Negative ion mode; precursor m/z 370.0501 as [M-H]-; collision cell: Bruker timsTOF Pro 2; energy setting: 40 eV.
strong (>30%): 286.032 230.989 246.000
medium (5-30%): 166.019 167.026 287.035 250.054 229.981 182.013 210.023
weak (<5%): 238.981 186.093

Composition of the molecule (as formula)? C14H17ClF3NO3S
Connectivity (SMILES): CCC(CC(F)(F)F)NS(=O)(=O)c1cc(Cl)c2c(c1)CC(C)O2
